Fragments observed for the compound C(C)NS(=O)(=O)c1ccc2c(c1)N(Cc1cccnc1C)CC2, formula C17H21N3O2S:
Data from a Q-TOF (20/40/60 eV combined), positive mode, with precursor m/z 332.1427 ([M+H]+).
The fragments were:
77.039, 50 "C6H5+"; 79.054, 48; 93.057, 83 "C6H7N+"; 106.065, 999 "C7H8N+"; 108.081, 362 "C7H10N+"
118.065, 54 "C8H8N+"; 223.123, 139 "C15H15N2+"; 332.143, 309 "C17H22N3O2S+"
Ion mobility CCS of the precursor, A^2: 174.9
